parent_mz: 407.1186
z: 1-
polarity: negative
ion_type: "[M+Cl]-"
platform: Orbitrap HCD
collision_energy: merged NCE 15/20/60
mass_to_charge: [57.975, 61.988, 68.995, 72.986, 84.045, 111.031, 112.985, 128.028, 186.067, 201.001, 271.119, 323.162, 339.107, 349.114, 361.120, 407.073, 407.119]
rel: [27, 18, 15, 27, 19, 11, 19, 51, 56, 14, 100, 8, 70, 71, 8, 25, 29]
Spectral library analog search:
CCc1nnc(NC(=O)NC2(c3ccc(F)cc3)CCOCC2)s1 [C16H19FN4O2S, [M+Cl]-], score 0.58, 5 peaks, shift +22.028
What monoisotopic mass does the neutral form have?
372.1508
Candidate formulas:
C13H21FN8O2S (-0.1 ppm), C22H25ClO3 (-0.1 ppm), C12H20N8O6 (-3.7 ppm), C16H25F4O3P (+3.9 ppm), C20H24N2O3S (-4.2 ppm); 47 CHNOPSFCl formulas within 5 ppm
What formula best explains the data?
C20H24N2O3S
Index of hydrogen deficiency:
10
Annotation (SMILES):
CC(CCc1ccccc1)NC(=O)N1CCS(=O)(=O)c2ccccc2C1
Can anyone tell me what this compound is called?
1,1-dioxo-N-(4-phenylbutan-2-yl)-2,3,4,5-tetrahydro-1lambda6,4-benzothiazepine-4-carboxamide
